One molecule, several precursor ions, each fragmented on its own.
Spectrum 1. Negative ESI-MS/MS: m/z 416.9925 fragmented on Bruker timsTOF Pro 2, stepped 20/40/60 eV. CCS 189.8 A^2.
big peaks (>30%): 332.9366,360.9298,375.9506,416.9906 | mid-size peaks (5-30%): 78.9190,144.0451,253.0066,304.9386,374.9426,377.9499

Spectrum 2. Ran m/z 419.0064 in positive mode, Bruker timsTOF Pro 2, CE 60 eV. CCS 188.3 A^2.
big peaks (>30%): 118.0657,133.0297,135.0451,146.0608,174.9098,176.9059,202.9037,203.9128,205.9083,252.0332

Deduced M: 417.9998 from 416.9925 as [M-H]-, 417.9991 from 419.0064 as [M+H]+.
Which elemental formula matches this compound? C18H15BrN2O3S. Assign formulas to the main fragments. from the [M-H]- precursor, 375.9506 C15H9BrN2O3S-, 360.9298 C14H6BrN2O3S-, 78.9190 Br-. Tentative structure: C=CCOc1ccc(C=Cc2nc3sc(Br)cc3c(=O)[nH]2)cc1OC.
